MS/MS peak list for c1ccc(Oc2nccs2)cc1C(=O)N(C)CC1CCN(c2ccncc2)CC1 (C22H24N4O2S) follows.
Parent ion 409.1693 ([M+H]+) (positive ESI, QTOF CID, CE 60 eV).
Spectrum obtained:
<productMz>79.0419 107.0609 108.0685 116.0500 121.0764 133.0773 146.0885 148.0221 161.1079 175.1234 176.0171 204.0119</productMz>
<RelativeIntensity>116 232 200 138 96 122 75 201 121 248 1000 793</RelativeIntensity>
Collision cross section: 188.8
